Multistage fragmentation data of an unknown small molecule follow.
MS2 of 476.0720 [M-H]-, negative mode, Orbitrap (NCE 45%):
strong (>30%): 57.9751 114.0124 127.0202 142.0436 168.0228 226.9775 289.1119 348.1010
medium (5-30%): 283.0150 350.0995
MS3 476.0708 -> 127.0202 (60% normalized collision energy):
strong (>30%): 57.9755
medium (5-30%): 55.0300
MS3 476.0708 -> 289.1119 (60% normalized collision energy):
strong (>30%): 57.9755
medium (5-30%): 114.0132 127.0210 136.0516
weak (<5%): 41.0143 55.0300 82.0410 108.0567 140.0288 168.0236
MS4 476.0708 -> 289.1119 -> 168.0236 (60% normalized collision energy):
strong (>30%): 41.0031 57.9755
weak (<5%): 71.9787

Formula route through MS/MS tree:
C21H20Cl2N5O2S- -(C17H15Cl2N2O2)-> C4H5N3S-
Q: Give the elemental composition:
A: C21H21Cl2N5O2S
Q: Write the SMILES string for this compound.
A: CC(NC(=O)CSc1nnc(CC(=O)Nc2ccc(Cl)c(Cl)c2)n1C)c1ccccc1
